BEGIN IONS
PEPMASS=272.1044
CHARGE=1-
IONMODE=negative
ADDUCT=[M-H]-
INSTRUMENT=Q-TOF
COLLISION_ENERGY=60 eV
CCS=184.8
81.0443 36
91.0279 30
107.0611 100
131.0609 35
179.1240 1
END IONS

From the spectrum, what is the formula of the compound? C14H15N3O3. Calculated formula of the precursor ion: C14H14N3O3-. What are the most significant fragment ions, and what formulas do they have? 81.0443 C4H5N2-. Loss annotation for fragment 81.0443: C10H9NO3. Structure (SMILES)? CCC(=O)Nc1cccc(-n2ncc(C(=O)O)c2C)c1.
